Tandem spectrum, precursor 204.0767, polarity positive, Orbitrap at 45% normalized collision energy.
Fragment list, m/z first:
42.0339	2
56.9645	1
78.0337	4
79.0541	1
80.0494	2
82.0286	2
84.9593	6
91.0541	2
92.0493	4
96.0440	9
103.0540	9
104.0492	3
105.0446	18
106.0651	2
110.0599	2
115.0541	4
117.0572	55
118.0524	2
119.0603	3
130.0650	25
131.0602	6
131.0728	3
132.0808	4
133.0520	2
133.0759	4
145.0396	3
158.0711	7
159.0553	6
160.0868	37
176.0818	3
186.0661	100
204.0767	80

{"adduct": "[M+H]+", "fragments": "186.0661 C10H8N3O+; 160.0868 C9H10N3+; 158.0711 C9H8N3+; 78.0337 C5H4N+", "neutral_losses": "H2O (water) to 186.0661; CO2 (carbon dioxide) to 160.0868; CH2O2 (formic acid (or H2O + CO)) to 158.0711", "formula": "C10H9N3O2", "smiles": "Cn1cc(C(=O)O)c(-c2cccnc2)n1", "name": "1-methyl-3-(pyridin-3-yl)-1H-pyrazole-4-carboxylic acid"}
